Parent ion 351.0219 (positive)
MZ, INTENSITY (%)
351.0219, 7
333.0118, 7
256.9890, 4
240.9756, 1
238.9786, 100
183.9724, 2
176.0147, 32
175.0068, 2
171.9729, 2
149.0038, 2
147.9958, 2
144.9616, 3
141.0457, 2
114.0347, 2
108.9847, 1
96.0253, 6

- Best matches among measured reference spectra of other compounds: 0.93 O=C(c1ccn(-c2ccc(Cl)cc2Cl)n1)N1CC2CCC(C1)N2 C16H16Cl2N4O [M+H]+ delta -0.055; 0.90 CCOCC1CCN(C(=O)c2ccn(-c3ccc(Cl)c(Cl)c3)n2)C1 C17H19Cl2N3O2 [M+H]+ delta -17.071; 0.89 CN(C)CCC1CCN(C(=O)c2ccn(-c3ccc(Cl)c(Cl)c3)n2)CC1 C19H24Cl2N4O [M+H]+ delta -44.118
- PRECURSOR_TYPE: [M+H]+
- Formula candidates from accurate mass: C21H3F5 (-2.5 ppm), C15H9Cl2FN4O (+2.5 ppm), C11HF3N8O3 (+6.4 ppm); 144 CHNOPSFCl formulas within 10 ppm
- Elemental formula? C15H9Cl2FN4O
- Detected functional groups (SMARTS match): amide, benzene ring, pyridine, pyrazole, aryl fluoride, aryl chloride
- Structure, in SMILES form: Clc1cc(Cl)ccc1-n1ccc(C(=O)Nc2cccc(F)n2)n1
- Which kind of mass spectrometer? Bruker timsTOF Pro 2
- Energy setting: stepped 20/40/60 eV
- CCS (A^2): 178.3
